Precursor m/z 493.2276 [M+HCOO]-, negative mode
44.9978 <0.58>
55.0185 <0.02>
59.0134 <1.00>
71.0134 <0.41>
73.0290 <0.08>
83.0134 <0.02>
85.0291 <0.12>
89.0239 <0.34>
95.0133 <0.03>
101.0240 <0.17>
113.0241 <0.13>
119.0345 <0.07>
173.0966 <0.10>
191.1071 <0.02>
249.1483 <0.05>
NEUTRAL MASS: 448.2308
FORMULA: C21H36O10
PRECURSOR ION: C22H37O12-
CLASS: Prenol lipids / Terpene glycosides
NP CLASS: Terpenoids; Sesquiterpenoids
NAME: Atractyloside A
SMILES: CC(C)(OC1OC(CO)C(O)C(O)C1O)C1CCC(O)(CO)C2CC(=O)C(C)(O)C2C1
REPORTED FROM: Atractylodes lancea, Atractylodes japonica, Atractylodes macrocephala
INSTRUMENT: Orbitrap ID-X
COLLISION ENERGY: NCE 60%
